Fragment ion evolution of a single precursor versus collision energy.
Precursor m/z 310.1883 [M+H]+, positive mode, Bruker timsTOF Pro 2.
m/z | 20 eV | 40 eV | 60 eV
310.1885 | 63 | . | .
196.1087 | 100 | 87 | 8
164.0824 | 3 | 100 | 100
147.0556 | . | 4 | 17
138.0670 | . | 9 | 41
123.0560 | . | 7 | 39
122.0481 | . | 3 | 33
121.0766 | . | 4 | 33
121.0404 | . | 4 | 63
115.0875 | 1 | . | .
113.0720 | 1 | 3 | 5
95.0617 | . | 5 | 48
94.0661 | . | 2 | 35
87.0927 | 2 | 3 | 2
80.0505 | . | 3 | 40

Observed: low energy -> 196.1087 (C9H14N3O2+) base peak; high energy -> 164.0824 (C8H10N3O+) base peak.
fragments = 196.1087 C9H14N3O2+; 164.0824 C8H10N3O+; 147.0556 C8H7N2O+; 138.0670 C6H8N3O+; 123.0560 C6H7N2O+; 121.0766 C7H9N2+; 121.0404 C6H5N2O+; 95.0617 C5H7N2+
formula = C14H23N5O3
smiles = COCCn1nc(C)c(NC(=O)N2CCNC(=O)C2C)c1C
